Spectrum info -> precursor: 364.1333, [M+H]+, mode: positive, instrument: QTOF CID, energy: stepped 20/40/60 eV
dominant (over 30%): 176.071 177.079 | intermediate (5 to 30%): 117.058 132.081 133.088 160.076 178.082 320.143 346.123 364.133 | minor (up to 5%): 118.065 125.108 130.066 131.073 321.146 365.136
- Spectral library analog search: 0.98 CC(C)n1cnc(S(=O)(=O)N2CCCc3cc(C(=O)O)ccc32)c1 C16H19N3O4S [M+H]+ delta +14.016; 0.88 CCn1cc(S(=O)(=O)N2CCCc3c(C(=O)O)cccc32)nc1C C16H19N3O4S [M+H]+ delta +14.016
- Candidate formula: C17H21N3O4S
- Give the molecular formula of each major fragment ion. 177.079 C10H11NO2+, 176.071 C10H10NO2+, 132.081 C9H10N+
- Key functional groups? carboxylic acid, aniline nitrogen, sulfonamide, benzene ring, imidazole
- Annotation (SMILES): CC(C)Cn1cnc(S(=O)(=O)N2CCCc3cc(C(=O)O)ccc32)c1
- Molecule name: 1-{[1-(2-methylpropyl)-1H-imidazol-4-yl]sulfonyl}-1,2,3,4-tetrahydroquinoline-6-carboxylic acid
